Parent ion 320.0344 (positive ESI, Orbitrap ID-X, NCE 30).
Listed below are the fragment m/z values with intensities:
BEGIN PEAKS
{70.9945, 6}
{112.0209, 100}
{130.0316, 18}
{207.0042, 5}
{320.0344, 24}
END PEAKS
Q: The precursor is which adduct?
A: [M+H]+
Q: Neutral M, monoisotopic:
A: 319.0272
Q: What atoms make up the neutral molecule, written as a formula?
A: C14H13N3S3
Q: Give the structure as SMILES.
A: c12c(sc3ncnc(SCc4csc(C)n4)c13)CCC2
